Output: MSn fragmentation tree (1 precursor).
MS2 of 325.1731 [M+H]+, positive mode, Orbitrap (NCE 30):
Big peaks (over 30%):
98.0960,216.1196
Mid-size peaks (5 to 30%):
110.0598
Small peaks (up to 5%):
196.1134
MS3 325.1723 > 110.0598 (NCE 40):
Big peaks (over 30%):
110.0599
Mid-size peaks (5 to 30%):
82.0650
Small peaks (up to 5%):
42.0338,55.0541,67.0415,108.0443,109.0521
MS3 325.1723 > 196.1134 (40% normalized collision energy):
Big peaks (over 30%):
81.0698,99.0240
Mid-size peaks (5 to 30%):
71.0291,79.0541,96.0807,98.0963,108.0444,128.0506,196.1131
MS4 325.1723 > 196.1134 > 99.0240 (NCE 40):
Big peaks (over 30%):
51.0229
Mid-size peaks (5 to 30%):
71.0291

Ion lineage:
C17H23F2N2O2+ -(C11H15F2NO)-> C6H8NO+
C17H23F2N2O2+ -(C6H8FNO)-> C11H15FNO+ -(C6H11N)-> C5H4FO+
Neutral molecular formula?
C17H22F2N2O2
Structure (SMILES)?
Cc1cnccc1OCC1CCN(C(=O)C2CC(F)(F)C2)CC1
